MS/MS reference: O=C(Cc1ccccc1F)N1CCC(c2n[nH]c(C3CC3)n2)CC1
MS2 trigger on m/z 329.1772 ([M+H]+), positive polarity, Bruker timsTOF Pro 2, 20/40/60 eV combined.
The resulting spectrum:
* 329.178 | 100 = C18H22FN4O+
* 193.146 | 69
* 109.045 | 47 = C7H6F+
* 191.130 | 29
* 176.119 | 13
* 136.087 | 9 = C7H10N3+
* 150.103 | 6 = C8H12N3+
* 110.072 | 6 = C5H8N3+
* 82.065 | 6 = C5H8N+
* 148.087 | 4 = C8H10N3+
* 164.119 | 4 = C9H14N3+
* 83.029 | 4
* 122.072 | 3 = C6H8N3+
* 162.103 | 2 = C9H12N3+
* 311.167 | 2 = C18H20FN4+
